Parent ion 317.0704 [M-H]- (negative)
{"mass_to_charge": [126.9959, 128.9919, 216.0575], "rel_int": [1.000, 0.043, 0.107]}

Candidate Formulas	C9H15ClN8OS (-0.4 ppm), C16H15ClN2O3 (+1.7 ppm), C13H19Cl2F3O (+3.7 ppm), C10H15F4N2O3P (+6.4 ppm), C9H18O12 (-6.8 ppm); 76 CHNOPSFCl formulas within 10 ppm
Formula	C16H15ClN2O3
Fragments	216.0575 C13H11ClN-; 126.9959 C6H4ClO-
Smiles	NC(=O)Cc1ccccc1NC(=O)COc1ccc(Cl)cc1
Instrument	Bruker timsTOF Pro 2
Collision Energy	40 eV
Ccs	173.5
